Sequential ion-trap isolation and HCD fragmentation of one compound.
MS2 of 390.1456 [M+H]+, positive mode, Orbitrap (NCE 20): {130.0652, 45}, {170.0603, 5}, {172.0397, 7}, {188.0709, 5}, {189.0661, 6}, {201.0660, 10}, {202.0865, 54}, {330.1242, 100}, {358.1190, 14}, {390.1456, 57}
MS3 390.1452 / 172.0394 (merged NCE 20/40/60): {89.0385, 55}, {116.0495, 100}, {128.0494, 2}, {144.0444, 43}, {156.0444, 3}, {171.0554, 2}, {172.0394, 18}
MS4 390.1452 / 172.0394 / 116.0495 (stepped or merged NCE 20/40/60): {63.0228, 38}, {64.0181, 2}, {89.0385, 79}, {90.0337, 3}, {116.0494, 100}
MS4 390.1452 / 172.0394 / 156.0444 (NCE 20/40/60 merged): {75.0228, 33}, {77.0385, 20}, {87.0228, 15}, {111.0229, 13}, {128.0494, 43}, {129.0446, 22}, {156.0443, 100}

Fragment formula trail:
C22H20N3O4+, minus C12H14N2O2 gives C10H6NO2+, minus C2O2 gives C8H6N+
C22H20N3O4+, minus C12H14N2O2 gives C10H6NO2+, minus O gives C10H6NO+
1. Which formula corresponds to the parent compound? C22H19N3O4
2. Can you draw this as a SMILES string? COC(=O)C(Cc1c[nH]c2ccccc12)NC(=O)c1cc(=O)[nH]c2ccccc12
